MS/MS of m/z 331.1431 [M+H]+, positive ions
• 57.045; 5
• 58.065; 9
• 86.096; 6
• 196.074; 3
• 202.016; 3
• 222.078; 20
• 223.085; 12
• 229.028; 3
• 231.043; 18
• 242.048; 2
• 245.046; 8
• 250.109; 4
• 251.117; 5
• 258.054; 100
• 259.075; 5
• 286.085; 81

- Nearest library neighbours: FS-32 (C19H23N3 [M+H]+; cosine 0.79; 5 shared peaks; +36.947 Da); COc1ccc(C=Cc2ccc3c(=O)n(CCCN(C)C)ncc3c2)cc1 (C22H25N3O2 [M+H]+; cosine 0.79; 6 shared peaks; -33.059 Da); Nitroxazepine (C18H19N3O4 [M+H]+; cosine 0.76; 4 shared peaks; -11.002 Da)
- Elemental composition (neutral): C16H19ClN6
- Fragmentation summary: 286.085 C14H13ClN5+; 258.054 C12H9ClN5+; 245.046 C11H8ClN5+; 231.043 C11H8ClN4+; 223.085 C12H9N5+; 222.078 C12H8N5+; 86.096 C5H12N+; 58.065 C3H8N+
- Any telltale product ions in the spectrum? 58.065 = dimethyliminium
- Predicted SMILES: CN(C)CCCNc1ncnc2c1cnn2-c1ccc(Cl)cc1
- Instrument: Orbitrap ID-X
- Energy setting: NCE 60%
